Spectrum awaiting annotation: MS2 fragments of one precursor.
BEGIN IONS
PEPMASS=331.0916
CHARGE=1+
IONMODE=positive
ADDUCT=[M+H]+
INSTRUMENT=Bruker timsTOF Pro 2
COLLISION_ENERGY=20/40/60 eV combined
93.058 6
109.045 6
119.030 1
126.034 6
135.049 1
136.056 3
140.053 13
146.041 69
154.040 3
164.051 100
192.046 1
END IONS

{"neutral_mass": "330.0838", "precursor_ion": "C17H16FN2O2S+", "fragments": "164.051 C9H7FNO+, 146.041 C9H5FN+, 140.053 C7H10NS+, 126.034 C9H4N+, 109.045 C7H6F+", "diagnostic_ions": "109.045 = fluorobenzyl", "formula": "C17H15FN2O2S", "rdbe": "11", "groups": "amide, lactam, thioether, benzene ring, aryl fluoride", "smiles": "CSc1ccccc1NC(=O)C1CC(=O)Nc2cc(F)ccc21"}
